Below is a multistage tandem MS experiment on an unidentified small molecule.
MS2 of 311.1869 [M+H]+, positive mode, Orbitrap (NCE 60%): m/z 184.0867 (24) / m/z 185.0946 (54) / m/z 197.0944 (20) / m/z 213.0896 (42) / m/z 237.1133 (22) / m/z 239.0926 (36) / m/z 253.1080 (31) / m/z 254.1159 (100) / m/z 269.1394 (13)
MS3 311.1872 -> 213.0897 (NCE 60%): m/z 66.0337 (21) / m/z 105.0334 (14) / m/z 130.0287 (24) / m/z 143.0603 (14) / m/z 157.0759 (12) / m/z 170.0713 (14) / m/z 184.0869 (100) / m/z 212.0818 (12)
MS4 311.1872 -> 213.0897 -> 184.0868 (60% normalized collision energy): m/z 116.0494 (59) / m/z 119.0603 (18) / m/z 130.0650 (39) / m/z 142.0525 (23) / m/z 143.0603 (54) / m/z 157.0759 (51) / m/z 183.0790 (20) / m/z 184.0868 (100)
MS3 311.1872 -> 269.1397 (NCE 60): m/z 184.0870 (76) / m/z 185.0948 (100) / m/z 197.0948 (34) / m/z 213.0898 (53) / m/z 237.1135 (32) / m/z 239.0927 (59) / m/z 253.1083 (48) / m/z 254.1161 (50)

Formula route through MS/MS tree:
C18H23N4O+ -(C3H6)-> C15H17N4O+
Formula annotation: C18H22N4O. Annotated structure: COc1ccccc1-c1c(C)nn2c(NC(C)C)cc(C)nc12.
